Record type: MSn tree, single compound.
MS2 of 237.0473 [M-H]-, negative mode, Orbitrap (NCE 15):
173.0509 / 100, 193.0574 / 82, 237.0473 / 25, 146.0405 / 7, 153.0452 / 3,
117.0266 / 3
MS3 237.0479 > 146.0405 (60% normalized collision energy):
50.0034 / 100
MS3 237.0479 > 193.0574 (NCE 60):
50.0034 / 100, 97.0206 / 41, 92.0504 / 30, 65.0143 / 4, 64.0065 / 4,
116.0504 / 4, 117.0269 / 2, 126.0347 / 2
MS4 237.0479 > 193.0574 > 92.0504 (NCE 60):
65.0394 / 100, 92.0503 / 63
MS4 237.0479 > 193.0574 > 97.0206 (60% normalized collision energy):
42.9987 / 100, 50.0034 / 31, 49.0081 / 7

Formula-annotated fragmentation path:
C11H7F2N2O2- -(CO2)-> C10H7F2N2- -(C6H5F)-> C4H2FN2-
formula: C11H8F2N2O2
smiles: O=C(O)c1cnn(-c2ccccc2)c1C(F)F
